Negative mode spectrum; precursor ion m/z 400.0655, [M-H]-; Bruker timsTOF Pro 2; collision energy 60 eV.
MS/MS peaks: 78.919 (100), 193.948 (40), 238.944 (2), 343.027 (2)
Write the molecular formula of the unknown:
C19H20BrN3O2
Predicted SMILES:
c1ccccc1CN(CC(C)(C)O)C(=O)c1cc(Br)cc2[nH]cnc12
